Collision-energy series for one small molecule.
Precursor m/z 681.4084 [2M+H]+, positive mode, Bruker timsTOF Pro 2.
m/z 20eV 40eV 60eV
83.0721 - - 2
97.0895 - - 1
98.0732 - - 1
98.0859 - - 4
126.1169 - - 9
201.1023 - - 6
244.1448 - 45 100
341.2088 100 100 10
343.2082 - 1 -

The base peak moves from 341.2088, C18H25N6O+, at the lowest energy to 244.1448, C14H18N3O+, at the highest.
Anyone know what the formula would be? C18H24N6O
SMILES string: Cc1nnc(CN2CCN(CCOc3ccc(C#N)cc3)CC2)n1C
